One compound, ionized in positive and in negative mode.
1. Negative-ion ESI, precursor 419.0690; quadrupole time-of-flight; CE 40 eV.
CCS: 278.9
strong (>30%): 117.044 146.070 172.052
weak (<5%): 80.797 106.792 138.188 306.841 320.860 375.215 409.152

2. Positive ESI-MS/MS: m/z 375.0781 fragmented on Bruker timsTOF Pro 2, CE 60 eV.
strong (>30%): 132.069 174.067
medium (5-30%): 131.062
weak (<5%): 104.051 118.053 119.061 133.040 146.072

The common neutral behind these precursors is 374.0708 from 419.0690 as [M+HCOO]-; 374.0708 from 375.0781 as [M+H]+.
Question: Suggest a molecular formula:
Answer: C18H16Cl2N4O
Question: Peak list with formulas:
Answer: from the [M+HCOO]- precursor, 172.052 C9H6N3O-; 117.044 C7H5N2-
Question: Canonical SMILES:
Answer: n12ccnc1cc(CNC(=O)N1CCc3cc(Cl)cc(Cl)c3C1)cc2
